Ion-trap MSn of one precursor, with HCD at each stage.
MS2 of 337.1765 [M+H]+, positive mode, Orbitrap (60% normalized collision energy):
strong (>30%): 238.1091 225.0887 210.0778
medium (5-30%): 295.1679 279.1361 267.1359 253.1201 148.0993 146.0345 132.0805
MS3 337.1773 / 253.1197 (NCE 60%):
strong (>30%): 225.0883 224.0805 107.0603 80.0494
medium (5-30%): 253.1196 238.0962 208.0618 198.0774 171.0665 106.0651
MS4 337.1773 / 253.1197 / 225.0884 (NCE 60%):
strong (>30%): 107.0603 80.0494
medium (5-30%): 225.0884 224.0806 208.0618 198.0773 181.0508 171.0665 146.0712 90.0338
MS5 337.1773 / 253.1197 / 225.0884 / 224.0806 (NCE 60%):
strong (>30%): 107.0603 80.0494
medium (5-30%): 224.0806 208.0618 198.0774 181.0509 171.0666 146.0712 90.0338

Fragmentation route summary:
C18H21N6O+, minus C5H8O gives C13H13N6+, minus C2H4 gives C11H9N6+, minus H gives C11H8N6+
Provide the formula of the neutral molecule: C18H20N6O
Structure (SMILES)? CCn1cnc2c(Nc3ccc(N(C(C)=O)C4CC4)cc3)ncnc21
